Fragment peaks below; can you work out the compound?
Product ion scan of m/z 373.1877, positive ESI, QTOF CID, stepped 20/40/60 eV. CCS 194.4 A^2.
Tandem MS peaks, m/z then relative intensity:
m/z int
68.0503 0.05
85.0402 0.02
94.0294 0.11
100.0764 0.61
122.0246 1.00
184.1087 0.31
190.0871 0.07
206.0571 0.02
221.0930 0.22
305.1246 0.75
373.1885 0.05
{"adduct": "[M+H]+", "formula": "C19H24N4O4", "groups": "amide; methoxy; pyridine; pyrrolidine", "smiles": "N1(C(=O)c2ccc(OC3CCCC3)nc2)CC(OC)CC1c1nnc(C)o1"}
